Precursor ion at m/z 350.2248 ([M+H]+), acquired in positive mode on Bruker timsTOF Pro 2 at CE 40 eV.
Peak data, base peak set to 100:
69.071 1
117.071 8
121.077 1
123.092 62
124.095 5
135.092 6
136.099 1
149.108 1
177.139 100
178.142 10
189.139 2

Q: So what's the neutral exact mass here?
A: 349.2166
Q: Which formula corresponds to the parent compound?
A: C19H28FN3O2
Q: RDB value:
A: 7
Q: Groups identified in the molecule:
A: amide; imidazole
Q: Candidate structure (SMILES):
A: CC1(C)CN(C(=O)C2(CF)CCOCC2)C1c1nccn1CC1CC1
Q: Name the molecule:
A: 1-(cyclopropylmethyl)-2-{1-[4-(fluoromethyl)oxane-4-carbonyl]-3,3-dimethylazetidin-2-yl}-1H-imidazole
